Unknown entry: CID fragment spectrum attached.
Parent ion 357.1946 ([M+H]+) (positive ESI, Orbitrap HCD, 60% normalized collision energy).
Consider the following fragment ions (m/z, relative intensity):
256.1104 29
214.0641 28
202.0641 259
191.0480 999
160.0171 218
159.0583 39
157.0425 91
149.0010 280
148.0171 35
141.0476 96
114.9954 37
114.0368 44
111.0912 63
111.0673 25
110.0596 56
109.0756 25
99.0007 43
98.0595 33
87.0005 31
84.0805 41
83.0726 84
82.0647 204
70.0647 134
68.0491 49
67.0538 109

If [M+H]+ is correct, the neutral compound is 357.1946 - 1.0073 = 356.1873 Da.
Exam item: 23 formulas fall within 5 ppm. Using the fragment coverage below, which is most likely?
C16H28N4O3S -2.5 ppm, 99%
C14H22F2N8O -3.2 ppm, 78%
C16H25F5N2O -3.9 ppm, 78%
C24H24N2O -4.3 ppm, 69%
Under C16H28N4O3S, m/z 157.0425 reads as C6H9N2OS+; under C14H22F2N8O it has no valid formula.
The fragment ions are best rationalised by C16H28N4O3S (delta -2.5 ppm, RDBE 5).
Fragment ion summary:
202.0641 C7H12N3O2S+, loss of C9H17NO
191.0480 C6H11N2O3S+, loss of C10H18N2
160.0171 C4H6N3O2S+, loss of C12H23NO
157.0425 C6H9N2OS+, loss of C10H20N2O2
111.0912 C6H11N2+, loss of C10H18N2O3S
83.0726 C5H9N+, loss of C11H20N3O3S
82.0647 C5H8N+, loss of C11H21N3O3S
70.0647 C4H8N+, loss of C12H21N3O3S
67.0538 C5H7+, loss of C11H22N4O3S
Bond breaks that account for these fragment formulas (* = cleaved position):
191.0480 *NC(=O)C1CCN(S(*)(=O)=O)CC1
111.0912 *c1cn(C(C)C)cn1
83.0726 *C1CCN(*)CC1
82.0647 *C1CCN(*)CC1
Structure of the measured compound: N-(BUTAN-2-YL)-1-{[1-(PROPAN-2-YL)-1H-IMIDAZOL-4-YL]SULFONYL}PIPERIDINE-4-CARBOXAMIDE, C16H28N4O3S, CCC(C)NC(=O)C1CCN(S(=O)(=O)c2cn(C(C)C)cn2)CC1.
What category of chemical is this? Piperidines / Piperidinecarboxylic acids and derivatives
